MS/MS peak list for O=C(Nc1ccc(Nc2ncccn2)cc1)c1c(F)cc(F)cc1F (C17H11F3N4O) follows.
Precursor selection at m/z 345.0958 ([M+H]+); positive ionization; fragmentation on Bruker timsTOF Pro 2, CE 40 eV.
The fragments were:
m/z=159.0059 intensity=1000 id=C7H2F3O+
m/z=185.0830 intensity=460
m/z=170.0718 intensity=426 id=C10H8N3+
m/z=345.0969 intensity=400 id=C17H12F3N4O+
m/z=327.0862 intensity=138 id=C17H10F3N4+
m/z=188.0825 intensity=77
m/z=213.0776 intensity=51 id=C11H9N4O+
m/z=266.0669 intensity=49 id=C13H9F3N2O+
CCS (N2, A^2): 183.9
